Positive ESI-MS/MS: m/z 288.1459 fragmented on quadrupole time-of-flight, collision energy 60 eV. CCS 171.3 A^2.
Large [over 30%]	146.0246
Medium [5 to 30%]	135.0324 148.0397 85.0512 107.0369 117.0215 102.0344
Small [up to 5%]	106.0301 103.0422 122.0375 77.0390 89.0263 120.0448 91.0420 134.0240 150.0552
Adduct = [M+H]+
Candidate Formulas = C14H17N5O2 (+1.4 ppm), C11H18FN5O3 (-2.6 ppm), C11H23F2NO3S (+6.8 ppm), C10H23ClFN3O3 (-9.0 ppm), C8H22ClN5O4 (+9.0 ppm); 19 CHNOPSFCl formulas within 10 ppm
Formula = C14H17N5O2
Fragments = 148.0397 C8H6NO2+, 146.0246 C8H4NO2+, 107.0369 C4H3N4+, 102.0344 C7H4N+, 85.0512 C2H5N4+
Groups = methoxy; nitrile; benzene ring
Smiles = c1c(C#N)ccc(OCc2nnnn2CCCC)c1OC
Name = 4-[(1-butyl-1H-1,2,3,4-tetrazol-5-yl)methoxy]-3-methoxybenzonitrile
